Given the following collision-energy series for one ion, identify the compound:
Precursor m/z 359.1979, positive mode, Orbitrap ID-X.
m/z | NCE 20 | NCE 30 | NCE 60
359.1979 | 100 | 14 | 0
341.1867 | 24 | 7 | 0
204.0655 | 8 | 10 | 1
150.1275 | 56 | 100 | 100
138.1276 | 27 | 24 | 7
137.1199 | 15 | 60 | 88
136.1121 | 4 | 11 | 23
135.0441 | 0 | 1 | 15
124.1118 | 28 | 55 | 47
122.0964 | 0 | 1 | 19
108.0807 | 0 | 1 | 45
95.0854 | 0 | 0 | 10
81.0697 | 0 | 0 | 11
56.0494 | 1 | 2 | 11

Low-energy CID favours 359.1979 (C20H27N2O4+), whereas high-energy CID favours 150.1275 (C10H16N+).
Q: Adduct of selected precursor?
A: [M+H]+
Q: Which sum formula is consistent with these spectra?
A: C20H26N2O4
Q: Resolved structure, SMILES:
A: CC(Oc1ccc2c(c1)OCO2)C(=O)N1CC(N2CC3CCCC3C2)C1
